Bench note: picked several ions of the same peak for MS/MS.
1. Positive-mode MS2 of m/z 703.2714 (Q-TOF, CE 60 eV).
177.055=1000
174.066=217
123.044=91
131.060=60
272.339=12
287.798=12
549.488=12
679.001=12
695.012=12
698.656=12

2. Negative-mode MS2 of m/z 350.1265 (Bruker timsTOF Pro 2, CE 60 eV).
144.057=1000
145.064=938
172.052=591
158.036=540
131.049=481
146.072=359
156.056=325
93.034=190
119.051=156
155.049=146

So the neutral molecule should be 351.1321 from 703.2714 as [2M+H]+; 351.1338 from 350.1265 as [M-H]-.
1. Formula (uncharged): C18H17N5O3
2. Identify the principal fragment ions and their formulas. from the [M-H]- precursor, 144.057 C8H6N3-; 119.051 C8H7O-; 93.034 C6H5O-
3. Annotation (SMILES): Cc1c(NC(=O)c2ccc3c(c2)OCCCO3)cccc1-n1cnnn1
